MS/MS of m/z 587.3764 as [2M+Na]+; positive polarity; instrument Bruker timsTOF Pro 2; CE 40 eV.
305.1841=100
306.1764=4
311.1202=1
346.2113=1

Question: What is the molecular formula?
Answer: C15H26N2O3
Question: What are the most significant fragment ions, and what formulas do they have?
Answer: 305.1841 C15H26N2NaO3+
